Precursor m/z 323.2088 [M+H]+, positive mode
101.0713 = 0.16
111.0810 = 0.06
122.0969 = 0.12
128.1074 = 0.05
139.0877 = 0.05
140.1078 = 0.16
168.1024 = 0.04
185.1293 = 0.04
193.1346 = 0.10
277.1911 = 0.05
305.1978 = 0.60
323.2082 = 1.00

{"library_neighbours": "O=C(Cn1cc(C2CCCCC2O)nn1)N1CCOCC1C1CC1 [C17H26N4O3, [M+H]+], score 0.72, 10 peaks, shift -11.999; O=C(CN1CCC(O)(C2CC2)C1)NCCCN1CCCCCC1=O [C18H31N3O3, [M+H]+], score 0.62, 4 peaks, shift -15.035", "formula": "C16H26N4O3", "name": "1-(3-cyclopropylmorpholin-4-yl)-2-[4-(2-hydroxy-3-methylbutyl)-1H-1,2,3-triazol-1-yl]ethan-1-one", "smiles": "CC(C)C(O)Cc1cn(CC(=O)N2CCOCC2C2CC2)nn1", "instrument": "Bruker timsTOF Pro 2", "collision_energy": "20/40/60 eV combined", "ccs": "184.4"}
